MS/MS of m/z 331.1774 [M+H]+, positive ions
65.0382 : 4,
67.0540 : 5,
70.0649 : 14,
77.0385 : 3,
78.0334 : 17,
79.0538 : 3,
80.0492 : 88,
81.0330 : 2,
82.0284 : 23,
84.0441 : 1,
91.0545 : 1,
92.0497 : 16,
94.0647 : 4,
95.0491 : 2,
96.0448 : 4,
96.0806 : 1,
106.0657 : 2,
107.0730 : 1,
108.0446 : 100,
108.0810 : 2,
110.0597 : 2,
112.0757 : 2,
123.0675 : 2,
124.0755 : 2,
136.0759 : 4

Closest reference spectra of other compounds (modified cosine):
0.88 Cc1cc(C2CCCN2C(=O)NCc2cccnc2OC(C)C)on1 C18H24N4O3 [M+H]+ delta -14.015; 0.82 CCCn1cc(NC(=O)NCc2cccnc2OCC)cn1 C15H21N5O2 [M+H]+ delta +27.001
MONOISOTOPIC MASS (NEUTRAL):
330.1692
Formula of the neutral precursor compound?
C17H22N4O3
What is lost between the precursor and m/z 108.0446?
C11H17N3O2
Which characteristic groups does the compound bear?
urea, pyridine, pyrrolidine
Report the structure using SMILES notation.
CCOc1ncccc1CNC(=O)N1CCCC1c1cc(C)no1
Which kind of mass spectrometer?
Bruker timsTOF Pro 2
CE:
60 eV
CCS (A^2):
171.2
